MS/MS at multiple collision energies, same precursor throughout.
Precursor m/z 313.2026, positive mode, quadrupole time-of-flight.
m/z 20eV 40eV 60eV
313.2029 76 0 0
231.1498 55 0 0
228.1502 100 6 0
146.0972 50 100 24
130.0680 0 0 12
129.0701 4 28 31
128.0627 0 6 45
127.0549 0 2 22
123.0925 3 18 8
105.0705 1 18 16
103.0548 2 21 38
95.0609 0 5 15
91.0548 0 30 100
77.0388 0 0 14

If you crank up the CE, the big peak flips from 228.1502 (C14H18N3+) to 91.0548 (C7H7+).
Adduct:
[M+H]+
Note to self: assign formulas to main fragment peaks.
231.1498 C14H19N2O+; 228.1502 C14H18N3+; 146.0972 C10H12N+; 129.0701 C10H9+; 128.0627 C10H8+; 127.0549 C10H7+; 123.0925 C7H11N2+; 103.0548 C8H7+
Elemental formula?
C18H24N4O
Top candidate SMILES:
Cc1cnn(CC(C)NC(C(=O)NC2CC2)c2ccccc2)c1
